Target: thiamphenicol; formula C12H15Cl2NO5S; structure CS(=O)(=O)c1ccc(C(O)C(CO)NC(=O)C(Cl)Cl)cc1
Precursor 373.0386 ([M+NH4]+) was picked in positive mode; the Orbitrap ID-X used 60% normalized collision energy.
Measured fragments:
strong (>30%): 229.0058 198.0585 [C9H12NO2S+] 120.0569 119.0729 [C8H9N+] 118.0650 [C8H8N+] 82.9448 [CHCl2+]
medium (5-30%): 206.0367 [C11H9ClNO+] 170.0600 158.0599 [C10H8NO+] 150.0231 146.0601 [C9H8NO+] 132.0569 131.0728 [C9H9N+] 130.0652 [C9H8N+] 120.0808 [C8H10N+] 115.0542 [C9H7+] 103.0541 [C8H7+] 91.0541 [C7H7+]
weak (<5%): 138.0232 102.0461 [C8H6+]
